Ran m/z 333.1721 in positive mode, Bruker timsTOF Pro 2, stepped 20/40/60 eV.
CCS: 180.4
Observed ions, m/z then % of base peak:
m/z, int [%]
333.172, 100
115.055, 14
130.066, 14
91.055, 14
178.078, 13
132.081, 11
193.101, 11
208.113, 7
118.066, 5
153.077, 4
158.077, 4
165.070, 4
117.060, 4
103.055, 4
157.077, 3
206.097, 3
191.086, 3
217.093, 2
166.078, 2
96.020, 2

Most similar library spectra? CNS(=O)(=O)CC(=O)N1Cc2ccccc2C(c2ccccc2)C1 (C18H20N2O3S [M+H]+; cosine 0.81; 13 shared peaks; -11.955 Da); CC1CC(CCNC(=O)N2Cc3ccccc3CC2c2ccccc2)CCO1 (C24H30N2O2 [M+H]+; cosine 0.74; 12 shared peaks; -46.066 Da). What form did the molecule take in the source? [M+H]+. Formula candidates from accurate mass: C14H25ClF4N2 (+1.8 ppm), C10H21FN10S (-2.2 ppm), C20H20N4O (+3.3 ppm), C16H25FO6 (+3.9 ppm), C15H20F4N4 (+7.3 ppm); 40 CHNOPSFCl formulas within 10 ppm. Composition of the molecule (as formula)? C20H20N4O. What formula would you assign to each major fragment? 208.113 C15H14N+; 193.101 C15H13+; 178.078 C14H10+; 132.081 C9H10N+; 130.066 C9H8N+; 118.066 C8H8N+; 115.055 C9H7+; 91.055 C7H7+. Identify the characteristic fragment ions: 91.055 = benzyl/tropylium. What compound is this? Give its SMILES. CCn1nncc1C(=O)N1CCc2ccccc2C1c1ccccc1.
